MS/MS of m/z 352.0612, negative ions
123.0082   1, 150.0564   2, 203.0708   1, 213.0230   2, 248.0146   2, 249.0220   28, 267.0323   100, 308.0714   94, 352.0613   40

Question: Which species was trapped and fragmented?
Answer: [M-H]-
Question: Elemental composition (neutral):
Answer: C14H15N3O6S
Question: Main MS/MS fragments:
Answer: 308.0714 C13H14N3O4S-
Question: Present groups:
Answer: carboxylic acid; sulfonamide; benzene ring; pyrazole
Question: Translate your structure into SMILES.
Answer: Cn1ncc(NS(=O)(=O)c2cccc3c2OCCCO3)c1C(=O)O
Question: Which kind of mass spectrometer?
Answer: Bruker timsTOF Pro 2
Question: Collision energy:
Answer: 20 eV
Question: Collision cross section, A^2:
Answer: 170.0
